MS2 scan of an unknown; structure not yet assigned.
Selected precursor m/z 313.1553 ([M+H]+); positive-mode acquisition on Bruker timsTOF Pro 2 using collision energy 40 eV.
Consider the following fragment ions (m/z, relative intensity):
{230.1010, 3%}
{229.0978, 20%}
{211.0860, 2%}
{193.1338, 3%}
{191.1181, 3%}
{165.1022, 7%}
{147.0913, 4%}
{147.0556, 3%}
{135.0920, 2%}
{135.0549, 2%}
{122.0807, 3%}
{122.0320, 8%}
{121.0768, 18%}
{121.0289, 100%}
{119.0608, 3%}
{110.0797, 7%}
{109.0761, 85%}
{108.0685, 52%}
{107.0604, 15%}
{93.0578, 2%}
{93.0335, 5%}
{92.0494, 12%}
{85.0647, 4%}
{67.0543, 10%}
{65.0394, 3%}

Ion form [M+H]+; neutral M computed as 313.1553 - 1.0073 = 312.1480.
Candidate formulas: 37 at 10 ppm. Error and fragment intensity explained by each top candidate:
C18H20N2O3 +2.0 ppm, 95%
C12H21N6O2P +5.3 ppm, 95%
C11H17FN8O2 +7.0 ppm, 95%
Coverage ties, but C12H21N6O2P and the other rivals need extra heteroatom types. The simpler C18H20N2O3 is right (+2.0 ppm; RDBE 10).
What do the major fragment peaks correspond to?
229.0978 C13H13N2O2+, loss of C5H8O
165.1022 C9H13N2O+, loss of C9H8O2
121.0768 C7H9N2+, loss of C11H12O3
121.0289 C7H5O2+, loss of C11H16N2O
109.0761 C6H9N2+, loss of C12H12O3
108.0685 C6H8N2+, loss of C12H13O3
107.0604 C6H7N2+, loss of C12H14O3
92.0494 C6H6N+, loss of C12H15NO3
67.0543 C5H7+, loss of C13H14N2O3
The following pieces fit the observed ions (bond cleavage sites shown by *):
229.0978 *Nc1ccc(NC(=O)c2ccccc2O)cc1
121.0289 *C(=O)c1ccccc1O
109.0761 *Nc1ccc(N*)cc1
108.0685 *Nc1ccc(N*)cc1
Taken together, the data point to 2-hydroxy-N-{4-[(oxan-4-yl)amino]phenyl}benzamide (C18H20N2O3; O=C(Nc1ccc(NC2CCOCC2)cc1)c1ccccc1O).
